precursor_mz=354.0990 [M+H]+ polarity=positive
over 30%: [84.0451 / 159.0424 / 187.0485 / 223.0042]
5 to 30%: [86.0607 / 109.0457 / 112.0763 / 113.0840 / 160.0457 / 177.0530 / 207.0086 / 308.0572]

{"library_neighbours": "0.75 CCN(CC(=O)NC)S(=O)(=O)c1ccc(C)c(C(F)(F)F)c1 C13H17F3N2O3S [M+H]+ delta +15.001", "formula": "C14H18F3NO4S", "precursor_ion": "C14H19F3NO4S+", "fragments": "223.0042 C8H6F3O2S+; 159.0424 C8H6F3+; 112.0763 C6H10NO+; 86.0607 C4H8NO+; 84.0451 C4H6NO+", "smiles": "Cc1ccc(S(=O)(=O)N2CCOCC2CCO)cc1C(F)(F)F", "instrument": "Bruker timsTOF Pro 2", "collision_energy": "40 eV", "ccs": "169.0"}
